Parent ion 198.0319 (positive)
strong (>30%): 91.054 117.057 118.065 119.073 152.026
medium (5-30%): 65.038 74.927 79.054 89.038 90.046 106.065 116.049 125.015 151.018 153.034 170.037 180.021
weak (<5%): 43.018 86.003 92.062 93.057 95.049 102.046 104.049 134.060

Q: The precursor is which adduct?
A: [M+H]+
Q: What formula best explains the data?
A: C9H8ClNO2
Q: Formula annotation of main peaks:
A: 119.073 C8H9N+, 118.065 C8H8N+, 117.057 C8H7N+
Q: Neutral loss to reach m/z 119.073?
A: CClO2
Q: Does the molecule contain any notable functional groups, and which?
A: carboxylic acid, aniline nitrogen, benzene ring, aryl chloride
Q: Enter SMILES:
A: O=C(O)c1cc2c(cc1Cl)NCC2
Q: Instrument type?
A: Orbitrap ID-X
Q: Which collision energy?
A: NCE 60
